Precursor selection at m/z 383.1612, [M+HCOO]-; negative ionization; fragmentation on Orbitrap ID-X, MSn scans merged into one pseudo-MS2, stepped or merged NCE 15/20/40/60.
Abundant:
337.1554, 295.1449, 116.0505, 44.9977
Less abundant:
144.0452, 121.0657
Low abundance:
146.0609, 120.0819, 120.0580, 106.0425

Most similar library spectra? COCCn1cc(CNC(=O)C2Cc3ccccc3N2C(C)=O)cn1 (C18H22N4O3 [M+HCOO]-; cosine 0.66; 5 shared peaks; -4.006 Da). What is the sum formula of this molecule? C20H22N2O3. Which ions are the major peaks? 337.1554 C20H21N2O3-, 295.1449 C18H19N2O2-, 144.0452 C9H6NO-, 121.0657 C8H9O-, 116.0505 C8H6N-. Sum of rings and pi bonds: 11. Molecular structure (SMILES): COc1cc(C)cc(CNC(=O)C2Cc3ccccc3N2C(C)=O)c1.
